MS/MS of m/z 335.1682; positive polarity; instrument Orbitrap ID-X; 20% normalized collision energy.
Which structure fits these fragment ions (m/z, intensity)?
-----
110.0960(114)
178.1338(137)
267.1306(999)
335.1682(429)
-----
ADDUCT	[M+H]+
CANDIDATE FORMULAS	C9H22ClF3N8 (+0.4 ppm), C17H20F2N4O (+1.2 ppm), C13H25F3O6 (+1.8 ppm), C17H28F2S2 (+2.6 ppm), C9H24F2N6O3S (+3.2 ppm); 16 CHNOPSFCl formulas within 5 ppm
FORMULA	C17H20F2N4O
FRAGMENTS	267.1306 C14H17F2N2O+, 178.1338 C10H16N3+, 110.0960 C7H12N+
GROUPS	amide; tertiary amine; benzene ring; piperidine; pyrazole; aryl fluoride
SMILES	C1(n2cccn2)CCCN(C(C)C(=O)Nc2ccc(F)c(F)c2)C1
